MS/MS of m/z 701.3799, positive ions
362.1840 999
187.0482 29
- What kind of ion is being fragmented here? [2M+Na]+
- From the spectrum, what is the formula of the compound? C20H25N3O2
- Molecular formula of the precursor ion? C40H50N6NaO4+
- Main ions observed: 362.1840 C20H25N3NaO2+
- Give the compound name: N-(adamantan-1-yl)-N-(2-cyanoethyl)-4-methoxypyridine-2-carboxamide
- Proposed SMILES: COc1ccnc(C(=O)N(CCC#N)C23CC4CC(CC(C4)C2)C3)c1
- Instrument: Bruker timsTOF Pro 2
- CE: stepped 20/40/60 eV
- CCS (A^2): 272.4
